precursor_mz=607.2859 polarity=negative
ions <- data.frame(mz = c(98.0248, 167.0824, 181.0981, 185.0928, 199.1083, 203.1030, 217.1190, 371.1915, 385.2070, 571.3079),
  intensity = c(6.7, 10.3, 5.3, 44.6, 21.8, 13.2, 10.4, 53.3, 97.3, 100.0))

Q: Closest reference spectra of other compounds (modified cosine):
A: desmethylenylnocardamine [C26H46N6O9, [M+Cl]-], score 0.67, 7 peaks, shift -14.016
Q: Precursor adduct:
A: [M+Cl]-
Q: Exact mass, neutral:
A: 572.3170
Q: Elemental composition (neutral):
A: C25H44N6O9
Q: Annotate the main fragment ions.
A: 571.3079 C25H43N6O9-
Q: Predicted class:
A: Phenylpropanoids and polyketides / Macrolactams
Q: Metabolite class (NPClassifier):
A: Amino acids and Peptides / Oligopeptides / Cyclic peptides
Q: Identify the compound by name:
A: Desferrioxamine X1
Q: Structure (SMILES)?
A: O=C1CCC(=O)N(O)CCCCCNC(=O)CCC(=O)N(O)CCCCNC(=O)CCC(=O)N(O)CCCCN1
Q: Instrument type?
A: Orbitrap ID-X
Q: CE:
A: NCE 20
